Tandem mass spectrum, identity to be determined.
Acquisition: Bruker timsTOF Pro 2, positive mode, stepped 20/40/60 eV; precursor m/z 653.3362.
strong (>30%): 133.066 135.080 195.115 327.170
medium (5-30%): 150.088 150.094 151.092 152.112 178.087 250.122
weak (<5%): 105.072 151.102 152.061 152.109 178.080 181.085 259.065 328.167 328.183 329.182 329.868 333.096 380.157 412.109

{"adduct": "[2M+H]+", "precursor_ion": "C38H45N4O6+", "fragments": "152.109 C9H14NO+; 150.094 C9H12NO+; 133.066 C9H9O+; 105.072 C8H9+", "formula": "C19H22N2O3", "rdbe": "10", "smiles": "COc1cccc(CCNC(=O)NC2c3ccccc3CC2O)c1"}
